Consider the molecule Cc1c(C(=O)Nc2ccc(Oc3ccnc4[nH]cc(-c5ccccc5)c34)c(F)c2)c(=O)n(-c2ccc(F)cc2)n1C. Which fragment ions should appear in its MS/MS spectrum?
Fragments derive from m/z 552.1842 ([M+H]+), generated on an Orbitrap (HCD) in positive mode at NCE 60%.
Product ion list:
194.0841,100.0
251.0832,71.1
56.0494,49.6
193.0763,48.4 <C13H9N2+>
124.0556,47.4
320.1204,47.3
319.1125,26.1
165.0825,24.3 <C9H10FN2+>
299.1060,20.9
233.0726,19.6 <C12H10FN2O2+>
209.0716,12.5
126.0347,9.7 <C6H5FNO+>
346.0996,9.5 <C17H14F2N3O3+>
148.0557,8.5
67.0177,5.6
195.0917,5.0 <C13H11N2+>
